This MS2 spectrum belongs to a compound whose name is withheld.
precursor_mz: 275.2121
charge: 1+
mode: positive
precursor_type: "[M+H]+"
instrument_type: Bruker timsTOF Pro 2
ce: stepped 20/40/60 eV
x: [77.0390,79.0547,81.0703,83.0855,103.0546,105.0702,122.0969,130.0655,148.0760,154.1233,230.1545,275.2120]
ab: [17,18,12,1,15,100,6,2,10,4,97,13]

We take [M+H]+, so the intact neutral weighs 275.2121 - 1.0073 = 274.2048 Da.
Filtering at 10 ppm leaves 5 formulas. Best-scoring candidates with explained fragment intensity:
C17H26N2O +1.1 ppm, 100%
C14H27FN2O2 -3.0 ppm, 6%
C10H23FN8 +6.8 ppm, 13%
Record: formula C17H26N2O; mass accuracy +1.1 ppm; RDBE 6; chosen by fragment support.
Annotated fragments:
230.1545 C15H20NO+, loss of dimethylamine or ethylamine (C2H7N)
154.1233 C9H16NO+, loss of C8H11N
148.0760 C9H10NO+, loss of C8H17N
122.0969 C8H12N+, loss of C9H15NO
105.0702 C8H9+, loss of C9H18N2O
103.0546 C8H7+, loss of C9H20N2O
81.0703 C6H9+, loss of C11H18N2O
79.0547 C6H7+, loss of C11H20N2O
77.0390 C6H5+, loss of C11H22N2O; phenyl
Annotation: C(Cc1ccccc1)NC(=O)C1CCCC(N(C)C)C1, C17H26N2O
